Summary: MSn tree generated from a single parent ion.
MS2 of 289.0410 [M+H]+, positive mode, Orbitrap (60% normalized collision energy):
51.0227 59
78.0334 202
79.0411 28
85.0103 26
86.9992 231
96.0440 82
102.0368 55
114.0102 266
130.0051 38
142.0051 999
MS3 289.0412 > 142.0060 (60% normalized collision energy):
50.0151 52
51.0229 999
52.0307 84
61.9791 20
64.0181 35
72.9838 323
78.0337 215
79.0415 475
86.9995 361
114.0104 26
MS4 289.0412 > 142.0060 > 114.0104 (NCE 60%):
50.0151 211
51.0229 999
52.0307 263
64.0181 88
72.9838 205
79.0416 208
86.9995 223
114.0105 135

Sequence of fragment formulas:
C11H14ClN2O3S+ -(C5H9NO2S)-> C6H5ClNO+ -(CO)-> C5H5ClN+
1. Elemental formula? C11H13ClN2O3S
2. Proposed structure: Cn1cc(Cl)cc1C(=O)NC1(C(=O)O)CCSC1
